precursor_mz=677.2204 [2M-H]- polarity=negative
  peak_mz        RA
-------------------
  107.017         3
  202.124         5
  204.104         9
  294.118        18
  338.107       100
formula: C16H21NO5S
smiles: CS(=O)(=O)C(C)C(=O)N1CCC(c2ccccc2C(=O)O)CC1
instrument: Bruker timsTOF Pro 2
collision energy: 20/40/60 eV combined
ccs: 259.0
